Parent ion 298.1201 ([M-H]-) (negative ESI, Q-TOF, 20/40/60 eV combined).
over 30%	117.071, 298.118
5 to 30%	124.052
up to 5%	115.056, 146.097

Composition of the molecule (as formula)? C16H17N3O3. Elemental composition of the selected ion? C16H16N3O3-. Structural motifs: carboxylic acid, amide, benzene ring, pyrrolidine, pyrazole. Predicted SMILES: Cn1cc(C(=O)N2CC(C(=O)O)C(c3ccccc3)C2)cn1.
